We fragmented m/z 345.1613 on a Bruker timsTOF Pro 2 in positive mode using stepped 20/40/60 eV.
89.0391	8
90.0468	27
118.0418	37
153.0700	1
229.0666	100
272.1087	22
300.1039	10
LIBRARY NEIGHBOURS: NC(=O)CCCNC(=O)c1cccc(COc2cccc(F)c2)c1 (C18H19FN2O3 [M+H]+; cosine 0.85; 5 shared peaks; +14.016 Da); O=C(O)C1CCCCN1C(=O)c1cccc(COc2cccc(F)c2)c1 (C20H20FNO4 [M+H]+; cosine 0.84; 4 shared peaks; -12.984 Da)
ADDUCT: [M+H]+
FORMULA: C19H21FN2O3
PRECURSOR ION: C19H22FN2O3+
GROUPS: amide, benzene ring, aryl fluoride
SMILES: CC(NC(=O)c1cccc(COc2cccc(F)c2)c1)C(=O)N(C)C
